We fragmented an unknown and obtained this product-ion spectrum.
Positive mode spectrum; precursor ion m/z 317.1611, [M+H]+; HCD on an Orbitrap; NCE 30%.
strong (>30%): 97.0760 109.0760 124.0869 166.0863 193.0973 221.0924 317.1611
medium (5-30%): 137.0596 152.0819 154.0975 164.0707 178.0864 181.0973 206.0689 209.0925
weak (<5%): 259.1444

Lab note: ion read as [M+H]+, so M = 317.1611 - 1.0073 = 316.1538 Da.
Mass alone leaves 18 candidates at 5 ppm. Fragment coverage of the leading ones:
C16H20N4O3 +0.9 ppm, 100%
C14H22F2N4S +1.6 ppm, 58%
C13H21FN4O4 -2.7 ppm, 84%
C10H21N8O2P +4.2 ppm, 83%
C14H25N2O4P -4.3 ppm, 69%
C16H20N4O3 (+0.9 ppm, RDBE 9) gives the best fit to the product ions.
How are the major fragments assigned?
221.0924 C11H13N2O3+, loss of C5H8N2
193.0973 C10H13N2O2+, loss of C6H8N2O
166.0863 C9H12NO2+, loss of C7H9N3O
164.0707 C9H10NO2+, loss of C7H11N3O
124.0869 C6H10N3+, loss of C10H11NO3
109.0760 C6H9N2+, loss of C10H12N2O3
97.0760 C5H9N2+, loss of C11H12N2O3
Substructures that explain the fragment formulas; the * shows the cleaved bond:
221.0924 *CC(=O)NN=Cc1ccc(OC)cc1OC
166.0863 *N=Cc1ccc(OC)cc1OC
164.0707 *N=Cc1ccc(OC)cc1OC
109.0760 *Cn1nc(C)cc1C
It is N'-(2,4-dimethoxybenzylidene)-2-(3,5-dimethyl-1H-pyrazol-1-yl)acetohydrazide, C16H20N4O3; SMILES string COc1ccc(C=NNC(=O)Cn2nc(C)cc2C)c(OC)c1.
